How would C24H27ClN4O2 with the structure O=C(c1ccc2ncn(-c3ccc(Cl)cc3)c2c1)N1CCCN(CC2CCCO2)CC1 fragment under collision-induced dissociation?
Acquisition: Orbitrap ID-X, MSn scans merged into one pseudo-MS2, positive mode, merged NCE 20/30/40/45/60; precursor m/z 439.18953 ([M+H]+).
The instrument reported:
>30% | 255.03227 [C14H8ClN2O+], 192.06810 [C13H8N2+], 200.02609
5-30% | 439.18890 [C24H28ClN4O2+], 255.04307, 164.04944, 165.05731, 173.01531, 245.04759, 312.08972 [C17H15ClN3O+], 174.01056
<5% | 191.06037 [C13H7N2+], 183.06789, 138.04638, 218.03687, 140.04943
